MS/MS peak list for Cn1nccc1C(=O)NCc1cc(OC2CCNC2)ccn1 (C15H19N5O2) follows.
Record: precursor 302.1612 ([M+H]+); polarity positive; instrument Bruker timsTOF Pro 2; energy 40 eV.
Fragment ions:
x = 83.061 | int = 26; x = 108.045 | int = 570; x = 109.041 | int = 999; x = 126.056 | int = 23; x = 151.051 | int = 75; x = 215.094 | int = 340; x = 233.104 | int = 211
Ion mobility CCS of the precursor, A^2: 178.3
